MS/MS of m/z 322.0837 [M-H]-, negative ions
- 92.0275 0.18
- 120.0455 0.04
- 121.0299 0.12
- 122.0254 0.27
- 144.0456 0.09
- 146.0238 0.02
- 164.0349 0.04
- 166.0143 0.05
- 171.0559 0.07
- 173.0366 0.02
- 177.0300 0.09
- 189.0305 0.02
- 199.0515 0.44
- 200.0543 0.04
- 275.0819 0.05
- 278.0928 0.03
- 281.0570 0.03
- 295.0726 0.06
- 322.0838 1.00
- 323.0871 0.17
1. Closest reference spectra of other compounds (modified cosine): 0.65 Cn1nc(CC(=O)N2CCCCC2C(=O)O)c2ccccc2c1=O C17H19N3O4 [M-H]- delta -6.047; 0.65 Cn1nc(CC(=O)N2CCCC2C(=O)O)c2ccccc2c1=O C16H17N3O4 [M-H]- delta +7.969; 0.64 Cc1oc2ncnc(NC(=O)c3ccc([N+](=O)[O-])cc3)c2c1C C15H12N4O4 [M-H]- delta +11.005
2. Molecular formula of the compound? C17H13N3O4
3. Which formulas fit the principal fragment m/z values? 199.0515 C11H7N2O2-, 177.0300 C8H5N2O3-, 171.0559 C10H7N2O-, 144.0456 C9H6NO-, 122.0254 C6H4NO2-
4. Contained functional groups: amide; nitro; benzene ring
5. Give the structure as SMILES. O=C(NCc1coc(-c2ccccc2)n1)c1cccc([N+](=O)[O-])c1
6. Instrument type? Bruker timsTOF Pro 2
7. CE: 20/40/60 eV combined
8. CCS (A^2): 181.1
